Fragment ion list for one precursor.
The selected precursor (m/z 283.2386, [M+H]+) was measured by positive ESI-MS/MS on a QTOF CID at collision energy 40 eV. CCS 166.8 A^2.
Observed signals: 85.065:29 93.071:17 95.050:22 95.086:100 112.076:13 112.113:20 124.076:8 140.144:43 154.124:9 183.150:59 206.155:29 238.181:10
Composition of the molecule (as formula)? C16H30N2O2
Please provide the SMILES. COC1(CC(=O)NCC2(CN(C)C)CCCC2)CCC1
